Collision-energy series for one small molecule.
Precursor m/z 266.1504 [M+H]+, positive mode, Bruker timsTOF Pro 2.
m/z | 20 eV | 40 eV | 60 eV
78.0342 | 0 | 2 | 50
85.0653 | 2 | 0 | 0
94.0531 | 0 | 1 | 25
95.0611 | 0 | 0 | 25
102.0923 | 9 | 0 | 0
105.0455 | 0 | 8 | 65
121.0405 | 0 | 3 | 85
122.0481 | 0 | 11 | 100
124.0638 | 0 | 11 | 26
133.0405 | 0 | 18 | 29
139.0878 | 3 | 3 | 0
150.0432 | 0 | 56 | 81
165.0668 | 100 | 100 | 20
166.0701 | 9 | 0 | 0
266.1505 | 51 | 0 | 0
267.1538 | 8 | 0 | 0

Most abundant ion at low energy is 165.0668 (C8H9N2O2+); at high energy it is 122.0481 (C6H6N2O+).
Which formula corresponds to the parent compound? C13H19N3O3
Report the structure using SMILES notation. COc1ccc(NC(=O)NCC2CCCO2)c(C)n1
